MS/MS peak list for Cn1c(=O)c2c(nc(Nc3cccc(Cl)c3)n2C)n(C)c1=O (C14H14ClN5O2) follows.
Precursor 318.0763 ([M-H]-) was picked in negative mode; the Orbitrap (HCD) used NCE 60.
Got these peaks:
55.030=0.06
151.006=0.41
231.007=0.13
233.059=0.05
246.030=0.16
288.028=0.60 (C12H7ClN5O2-)
302.044=1.00 (C13H9ClN5O2-)
303.052=0.37 (C13H10ClN5O2-)
